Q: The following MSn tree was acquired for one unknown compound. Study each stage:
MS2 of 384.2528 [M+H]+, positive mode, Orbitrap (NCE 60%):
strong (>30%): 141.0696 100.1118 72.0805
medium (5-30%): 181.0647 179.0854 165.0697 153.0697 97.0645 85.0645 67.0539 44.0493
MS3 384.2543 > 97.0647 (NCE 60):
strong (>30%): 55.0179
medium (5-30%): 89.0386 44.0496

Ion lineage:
C24H34NO3+ -(C18H25NO2)-> C6H9O+
Formula	C24H33NO3
Smiles	c1ccc2ccccc2c1CC(CC1CCCO1)C(=O)OCCN(CC)CC
